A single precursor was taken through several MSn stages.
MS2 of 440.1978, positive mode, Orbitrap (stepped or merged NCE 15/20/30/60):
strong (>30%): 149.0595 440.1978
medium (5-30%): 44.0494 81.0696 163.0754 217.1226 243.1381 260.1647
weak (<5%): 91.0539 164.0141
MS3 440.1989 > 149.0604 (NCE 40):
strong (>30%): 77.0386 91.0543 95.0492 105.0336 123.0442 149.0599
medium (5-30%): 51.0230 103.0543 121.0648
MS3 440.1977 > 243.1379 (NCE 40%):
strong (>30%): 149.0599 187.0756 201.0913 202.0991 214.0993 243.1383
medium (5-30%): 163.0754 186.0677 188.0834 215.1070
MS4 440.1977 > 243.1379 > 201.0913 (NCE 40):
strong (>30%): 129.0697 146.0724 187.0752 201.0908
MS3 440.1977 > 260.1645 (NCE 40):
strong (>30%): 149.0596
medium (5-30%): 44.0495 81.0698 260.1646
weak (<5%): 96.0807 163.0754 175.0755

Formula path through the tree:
C24H27FN3O4+ -(C8H8FN3O2)-> C16H19O2+ -(C3H6)-> C13H13O2+
C24H27FN3O4+ -(C8H5FN2O2)-> C16H22NO2+
Q: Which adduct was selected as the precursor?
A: [M+H]+
Q: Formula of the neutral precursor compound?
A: C24H26FN3O4
Q: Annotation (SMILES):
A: O1CCOc2cc3c(cc21)C1(CCCC1)CN(C(=O)Nc1ccc(F)c(C(N)=O)c1)C3C
